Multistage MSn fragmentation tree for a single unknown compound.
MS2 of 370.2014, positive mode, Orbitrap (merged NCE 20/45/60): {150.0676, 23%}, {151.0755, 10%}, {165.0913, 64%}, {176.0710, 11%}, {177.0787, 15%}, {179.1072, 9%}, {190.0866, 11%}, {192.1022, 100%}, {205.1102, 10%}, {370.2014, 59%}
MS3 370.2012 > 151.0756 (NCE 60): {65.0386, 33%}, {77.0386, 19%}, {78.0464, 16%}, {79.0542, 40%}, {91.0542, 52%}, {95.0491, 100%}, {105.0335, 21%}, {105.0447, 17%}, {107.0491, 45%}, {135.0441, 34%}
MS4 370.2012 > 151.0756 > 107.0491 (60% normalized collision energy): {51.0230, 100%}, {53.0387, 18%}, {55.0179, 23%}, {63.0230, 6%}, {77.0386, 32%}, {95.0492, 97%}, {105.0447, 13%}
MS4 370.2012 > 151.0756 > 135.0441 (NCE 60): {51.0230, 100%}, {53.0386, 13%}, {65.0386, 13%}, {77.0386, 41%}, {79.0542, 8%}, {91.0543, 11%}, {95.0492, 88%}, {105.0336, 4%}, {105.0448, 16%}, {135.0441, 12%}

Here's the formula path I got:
C22H28NO4+ -(C13H17NO2)-> C9H11O2+ -(C2H4O)-> C7H7O+
C22H28NO4+ -(C13H17NO2)-> C9H11O2+ -(CH4)-> C8H7O2+
ADDUCT	[M+H]+
FORMULA	C22H27NO4
SMILES	c1(OC)cc2c(cc1OC)CCN1Cc3c(ccc(OC)c3OC)C(C)C21
NAME	Corydaline
